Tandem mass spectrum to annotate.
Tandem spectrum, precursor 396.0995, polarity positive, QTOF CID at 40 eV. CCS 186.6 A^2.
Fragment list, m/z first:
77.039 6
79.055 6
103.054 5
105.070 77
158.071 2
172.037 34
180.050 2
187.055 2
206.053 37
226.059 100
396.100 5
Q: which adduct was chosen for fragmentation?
[M+H]+
Which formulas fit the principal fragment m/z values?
226.059 C10H7F3N3+, 206.053 C10H6F2N3+, 105.070 C8H9+, 79.055 C6H7+, 77.039 C6H5+
Which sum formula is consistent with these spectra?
C18H16F3N3O2S
Which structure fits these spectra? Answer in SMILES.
Cc1ccc(C)c(S(=O)(=O)Nc2cnn(-c3ccccc3)c2C(F)(F)F)c1
What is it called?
2,5-dimethyl-N-[1-phenyl-5-(trifluoromethyl)-1H-pyrazol-4-yl]benzene-1-sulfonamide
